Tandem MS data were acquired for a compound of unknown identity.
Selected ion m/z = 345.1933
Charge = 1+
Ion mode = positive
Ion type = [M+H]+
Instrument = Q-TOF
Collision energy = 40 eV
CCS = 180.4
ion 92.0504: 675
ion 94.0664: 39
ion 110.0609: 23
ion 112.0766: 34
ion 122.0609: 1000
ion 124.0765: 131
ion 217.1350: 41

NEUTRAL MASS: 344.1848
FORMULA: C18H24N4O3
RDBE: 9
SMILES: C1CCN(Cc2cnccc2OC)CC1(O)Cc1nc(C2CC2)no1
